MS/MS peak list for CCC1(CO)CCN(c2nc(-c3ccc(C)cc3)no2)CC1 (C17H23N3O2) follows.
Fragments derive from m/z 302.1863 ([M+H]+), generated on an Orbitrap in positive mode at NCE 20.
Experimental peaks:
big peaks, 30-100% | 126.1279 [C8H16N+] 170.1179
mid-size peaks, 5-30% | 88.0394 109.1013 [C8H13+] 114.0552 302.1868 [C17H24N3O2+]
small peaks, 0-5% | 56.0496 [C3H6N+] 70.0652 [C4H8N+] 84.0809 [C5H10N+] 97.1013 [C7H13+] 128.0708 152.1072
